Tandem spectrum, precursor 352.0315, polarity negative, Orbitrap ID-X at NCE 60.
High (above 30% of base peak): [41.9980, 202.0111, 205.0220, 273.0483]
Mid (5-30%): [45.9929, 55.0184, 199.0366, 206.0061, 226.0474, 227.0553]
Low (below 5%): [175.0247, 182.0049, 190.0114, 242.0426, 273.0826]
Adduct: [M+Cl]-
Formula: C12H10F3N3O4
Fragments: 273.0483 C11H8F3N2O3-, 45.9929 NO2-, 41.9980 CNO-
Diagnostic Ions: 41.9980 = cyanate
Class: Organoheterocyclic compounds > Azolidines > Imidazolidines
Smiles: CC1(C)NC(=O)N(c2ccc([N+](=O)[O-])c(C(F)(F)F)c2)C1=O
Name: nilutamide
